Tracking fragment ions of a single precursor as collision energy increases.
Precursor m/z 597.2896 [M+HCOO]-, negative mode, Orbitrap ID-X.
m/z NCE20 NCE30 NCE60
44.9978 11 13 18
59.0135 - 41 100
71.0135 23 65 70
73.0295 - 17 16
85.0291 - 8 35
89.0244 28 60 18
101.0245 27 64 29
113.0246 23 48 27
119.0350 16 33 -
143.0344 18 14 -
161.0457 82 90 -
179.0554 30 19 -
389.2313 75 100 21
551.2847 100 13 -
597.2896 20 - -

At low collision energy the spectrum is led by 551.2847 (C29H43O10-); at high energy, 59.0135 (C2H3O2-) takes over.
FORMULA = C29H44O10
CLASS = Steroids and steroid derivatives / Steroid lactones
SMILES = CC12CCC(OC3OC(CO)C(O)C(O)C3O)CC1(O)CCC1C2CCC2(C)C(C3=CC(=O)OC3)CCC12O
